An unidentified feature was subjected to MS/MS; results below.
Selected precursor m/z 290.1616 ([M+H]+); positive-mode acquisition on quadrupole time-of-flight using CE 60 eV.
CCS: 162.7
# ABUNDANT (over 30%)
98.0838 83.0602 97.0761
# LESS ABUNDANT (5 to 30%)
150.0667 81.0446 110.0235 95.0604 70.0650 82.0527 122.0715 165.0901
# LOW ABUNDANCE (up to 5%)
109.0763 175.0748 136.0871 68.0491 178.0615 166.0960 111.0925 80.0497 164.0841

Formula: C14H19N5O2
Smiles: N1(C)CCN(C(=O)c2cc(C)on2)CC1c1nccn1C
